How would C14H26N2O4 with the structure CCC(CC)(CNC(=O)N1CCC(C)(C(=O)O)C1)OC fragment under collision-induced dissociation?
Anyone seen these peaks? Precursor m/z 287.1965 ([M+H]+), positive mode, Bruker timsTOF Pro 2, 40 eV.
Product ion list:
(84.0818 100) [C5H10N+]|(128.0714 53) [C6H10NO2+]|(112.0764 17) [C6H10NO+]|(156.0663 11) [C7H10NO3+]|(110.0610 9) [C6H8NO+]|(100.1130 9) [C6H14N+]|(130.0869 8) [C6H12NO2+]|(82.0657 7) [C5H8N+]|(85.0655 6) [C5H9O+]|(138.0563 2) [C7H8NO2+]
Ion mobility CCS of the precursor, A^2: 167.9
